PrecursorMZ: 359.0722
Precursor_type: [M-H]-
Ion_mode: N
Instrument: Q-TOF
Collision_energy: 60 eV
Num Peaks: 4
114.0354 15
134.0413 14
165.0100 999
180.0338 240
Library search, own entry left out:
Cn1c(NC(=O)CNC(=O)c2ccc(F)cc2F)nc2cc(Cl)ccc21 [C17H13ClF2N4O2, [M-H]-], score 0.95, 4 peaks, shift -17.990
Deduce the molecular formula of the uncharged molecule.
C17H14ClFN4O2
Proposed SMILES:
Cn1c(NC(=O)CNC(=O)c2ccccc2F)nc2cc(Cl)ccc21
